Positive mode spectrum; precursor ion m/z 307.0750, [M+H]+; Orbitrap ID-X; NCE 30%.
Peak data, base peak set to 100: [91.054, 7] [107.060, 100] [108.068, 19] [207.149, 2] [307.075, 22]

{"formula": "C14H14N2O4S", "fragments": "108.068 C6H8N2+; 107.060 C6H7N2+; 91.054 C7H7+", "smiles": "Nc1ccc(NS(=O)(=O)c2ccc3c(c2)OCCO3)cc1", "name": "N-(4-aminophenyl)-2,3-dihydro-1,4-benzodioxine-6-sulfonamide"}
